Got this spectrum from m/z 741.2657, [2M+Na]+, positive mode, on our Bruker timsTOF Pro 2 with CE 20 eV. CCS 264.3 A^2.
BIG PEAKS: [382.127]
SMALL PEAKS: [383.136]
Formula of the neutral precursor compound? C19H21NO6
